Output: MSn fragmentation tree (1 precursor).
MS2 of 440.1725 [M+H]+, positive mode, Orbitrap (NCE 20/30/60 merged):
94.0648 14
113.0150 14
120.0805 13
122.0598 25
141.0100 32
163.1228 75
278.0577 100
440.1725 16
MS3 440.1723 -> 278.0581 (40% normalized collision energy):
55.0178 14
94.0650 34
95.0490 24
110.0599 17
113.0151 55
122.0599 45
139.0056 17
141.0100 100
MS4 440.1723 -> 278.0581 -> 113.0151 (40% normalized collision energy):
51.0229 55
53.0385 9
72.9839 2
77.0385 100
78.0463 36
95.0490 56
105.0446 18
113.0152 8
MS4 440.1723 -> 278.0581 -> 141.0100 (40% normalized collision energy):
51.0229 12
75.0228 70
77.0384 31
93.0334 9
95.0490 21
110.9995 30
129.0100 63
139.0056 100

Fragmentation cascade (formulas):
C24H27ClN3O3+ -(C10H14N2)-> C14H13ClNO3+ -(C8H7NO3)-> C6H6Cl+
C24H27ClN3O3+ -(C10H14N2)-> C14H13ClNO3+ -(C7H7NO2)-> C7H6ClO+
formula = C24H26ClN3O3
smiles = O=C(COc1ccc(Cl)cc1)NCC(c1ccco1)N1CCN(c2ccccc2)CC1
